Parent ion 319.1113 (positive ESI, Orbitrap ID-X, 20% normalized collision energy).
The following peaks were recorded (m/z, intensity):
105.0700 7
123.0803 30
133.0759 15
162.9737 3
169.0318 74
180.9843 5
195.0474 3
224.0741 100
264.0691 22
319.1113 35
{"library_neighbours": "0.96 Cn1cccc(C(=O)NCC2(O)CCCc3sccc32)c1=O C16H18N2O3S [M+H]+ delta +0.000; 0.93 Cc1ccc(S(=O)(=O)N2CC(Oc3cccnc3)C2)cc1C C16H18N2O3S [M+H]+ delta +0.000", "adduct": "[M+H]+", "formula": "C16H18N2O3S", "smiles": "N1(S(=O)(=O)c2cc(C)ccc2C)CC(Oc2ccncc2)C1"}
